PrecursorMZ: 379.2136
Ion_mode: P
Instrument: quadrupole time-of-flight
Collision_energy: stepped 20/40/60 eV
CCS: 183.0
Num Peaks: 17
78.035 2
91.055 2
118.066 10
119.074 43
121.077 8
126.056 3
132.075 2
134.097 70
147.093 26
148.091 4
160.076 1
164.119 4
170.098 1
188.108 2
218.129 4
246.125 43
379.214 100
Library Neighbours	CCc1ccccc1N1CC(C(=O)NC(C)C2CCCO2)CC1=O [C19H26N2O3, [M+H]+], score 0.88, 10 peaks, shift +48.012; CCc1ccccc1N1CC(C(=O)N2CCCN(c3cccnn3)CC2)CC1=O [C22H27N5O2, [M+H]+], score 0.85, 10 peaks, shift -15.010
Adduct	[M+H]+
Candidate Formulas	C22H26N4O2 (+2.0 ppm), C14H27F5N4O2 (+2.4 ppm), C19H30N4O2S (-6.9 ppm), C15H31FN6S2 (+7.3 ppm), C16H31ClN4O4 (+7.8 ppm); 52 CHNOPSFCl formulas within 10 ppm
Formula	C22H26N4O2
Fragments	246.125 C13H16N3O2+, 218.129 C12H16N3O+, 164.119 C9H14N3+, 147.093 C9H11N2+, 134.097 C9H12N+, 121.077 C7H9N2+, 119.074 C8H9N+, 118.066 C8H8N+
Smiles	CCc1ccccc1N1CC(C(=O)N2CCN(c3ccccn3)CC2)CC1=O
